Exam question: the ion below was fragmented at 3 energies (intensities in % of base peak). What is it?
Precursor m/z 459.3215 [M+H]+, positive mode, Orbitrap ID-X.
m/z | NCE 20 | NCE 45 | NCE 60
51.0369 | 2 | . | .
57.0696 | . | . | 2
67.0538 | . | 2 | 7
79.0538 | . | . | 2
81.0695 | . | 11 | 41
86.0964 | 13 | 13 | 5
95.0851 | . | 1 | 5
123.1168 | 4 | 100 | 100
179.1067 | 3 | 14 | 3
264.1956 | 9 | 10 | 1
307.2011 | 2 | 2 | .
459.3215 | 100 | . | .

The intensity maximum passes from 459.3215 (C27H43N2O4+) at low energy to 123.1168 (C9H15+) at high energy.
FRAGMENTS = 264.1956 C16H26NO2+, 179.1067 C11H15O2+, 123.1168 C9H15+, 86.0964 C5H12N+, 81.0695 C6H9+
FORMULA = C27H42N2O4
SMILES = CC12CCC(C(=O)NCCCCCNC(=O)C34CCC(C)(C(=O)C3)C4(C)C)(CC1=O)C2(C)C
